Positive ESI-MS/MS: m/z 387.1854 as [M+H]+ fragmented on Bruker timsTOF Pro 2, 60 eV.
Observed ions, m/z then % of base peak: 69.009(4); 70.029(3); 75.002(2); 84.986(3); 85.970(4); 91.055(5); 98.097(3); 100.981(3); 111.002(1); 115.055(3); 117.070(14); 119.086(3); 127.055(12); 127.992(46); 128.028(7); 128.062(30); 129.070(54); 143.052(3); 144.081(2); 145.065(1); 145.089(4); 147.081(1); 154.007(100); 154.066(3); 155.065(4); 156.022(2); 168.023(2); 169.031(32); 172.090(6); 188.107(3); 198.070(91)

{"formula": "C20H26N4O2S", "smiles": "CCC(CC)c1nnc(NC(=O)N2CCOC3(CCc4ccccc43)C2)s1", "name": "N-[5-(pentan-3-yl)-1,3,4-thiadiazol-2-yl]-2,3-dihydrospiro[indene-1,2'-morpholine]-4'-carboxamide"}
